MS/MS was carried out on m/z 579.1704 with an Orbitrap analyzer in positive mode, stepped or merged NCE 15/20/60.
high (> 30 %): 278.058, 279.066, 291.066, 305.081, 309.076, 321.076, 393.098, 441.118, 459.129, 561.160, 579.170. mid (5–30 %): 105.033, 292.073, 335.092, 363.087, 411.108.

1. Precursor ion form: [M+H]+
2. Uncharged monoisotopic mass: 578.1636
3. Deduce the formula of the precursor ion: C27H31O14+
4. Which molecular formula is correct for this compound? C27H30O14
5. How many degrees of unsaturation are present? 13
6. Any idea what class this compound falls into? Flavonoid glycosides
7. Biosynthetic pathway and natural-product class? Shikimates and Phenylpropanoids / Flavonoids / Flavones
8. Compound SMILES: O=c1cc(-c2ccccc2)oc2c(C3OC(CO)C(O)C(O)C3O)c(O)c(C3OC(CO)C(O)C(O)C3O)c(O)c12
9. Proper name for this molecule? chrisin-6,8-C-glycoside
10. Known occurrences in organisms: Passiflora quadrangularis, Lychnophora ericoides
